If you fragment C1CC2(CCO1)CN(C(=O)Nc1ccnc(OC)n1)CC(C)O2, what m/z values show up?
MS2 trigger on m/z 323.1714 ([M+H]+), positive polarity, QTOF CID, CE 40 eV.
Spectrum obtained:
>30%: 152.046
5-30%: 84.045, 87.045, 97.065, 108.056, 109.040, 127.051
<5%: 126.067, 172.134
CCS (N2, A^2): 181.8
